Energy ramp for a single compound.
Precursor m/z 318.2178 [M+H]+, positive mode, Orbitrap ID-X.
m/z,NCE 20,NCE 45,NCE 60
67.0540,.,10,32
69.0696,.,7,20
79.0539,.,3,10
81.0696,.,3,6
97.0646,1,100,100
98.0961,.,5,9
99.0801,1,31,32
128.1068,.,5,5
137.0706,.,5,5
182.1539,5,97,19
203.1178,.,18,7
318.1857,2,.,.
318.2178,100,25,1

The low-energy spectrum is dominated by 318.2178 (C18H28N3O2+), the high-energy spectrum by 97.0646 (C6H9O+).
Determine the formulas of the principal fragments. 203.1178 C12H15N2O+, 182.1539 C11H20NO+, 99.0801 C6H11O+, 97.0646 C6H9O+, 69.0696 C5H9+, 67.0540 C5H7+. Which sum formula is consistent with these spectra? C18H27N3O2. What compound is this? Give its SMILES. c1(C2CC2)ccc(=O)n(C2CCN(CC3CCOCC3)CC2)n1.
